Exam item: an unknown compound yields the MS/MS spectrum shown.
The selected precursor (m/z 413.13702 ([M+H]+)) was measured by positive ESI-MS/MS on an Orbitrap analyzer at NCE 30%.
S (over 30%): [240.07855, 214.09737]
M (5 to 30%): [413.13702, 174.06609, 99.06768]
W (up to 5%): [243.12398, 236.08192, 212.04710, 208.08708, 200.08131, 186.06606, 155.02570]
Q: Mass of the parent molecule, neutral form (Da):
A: 412.1302
Q: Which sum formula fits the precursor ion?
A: C21H22ClN4O3+
Q: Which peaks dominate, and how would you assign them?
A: 240.07855 C12H15ClNO2+, 214.09737 C12H12N3O+, 174.06609 C9H8N3O+, 155.02570 C8H8ClO+, 99.06768 C5H9NO+
Q: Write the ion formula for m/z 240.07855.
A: C12H15ClNO2+
Q: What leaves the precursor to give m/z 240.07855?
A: C9H7N3O
Q: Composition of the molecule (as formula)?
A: C21H21ClN4O3
Q: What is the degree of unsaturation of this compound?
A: 13
Q: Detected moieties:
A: amide; benzene ring; pyridine; aryl chloride
Q: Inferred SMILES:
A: c1cc(-c2ccc(=O)n(CCCNC(=O)COc3ccc(Cl)c(C)c3)n2)ccn1
